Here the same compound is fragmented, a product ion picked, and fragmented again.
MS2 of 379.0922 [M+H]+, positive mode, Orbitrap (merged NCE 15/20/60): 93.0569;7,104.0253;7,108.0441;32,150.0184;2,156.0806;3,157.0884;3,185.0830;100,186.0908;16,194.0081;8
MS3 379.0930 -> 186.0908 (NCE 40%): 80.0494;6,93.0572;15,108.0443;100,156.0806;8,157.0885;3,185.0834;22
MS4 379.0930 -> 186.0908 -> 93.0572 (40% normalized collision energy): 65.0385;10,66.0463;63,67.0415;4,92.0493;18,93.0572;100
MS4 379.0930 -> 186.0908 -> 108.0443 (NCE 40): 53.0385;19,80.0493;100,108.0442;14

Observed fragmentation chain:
C20H15N2O6+ -(C8H3NO5)-> C12H12NO+ -(C6H5O)-> C6H7N+
C20H15N2O6+ -(C8H3NO5)-> C12H12NO+ -(C6H6)-> C6H6NO+
Q: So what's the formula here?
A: C20H14N2O6
Q: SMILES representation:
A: O=C(Nc1ccc(Oc2ccccc2)cc1)c1cccc([N+](=O)[O-])c1C(=O)O
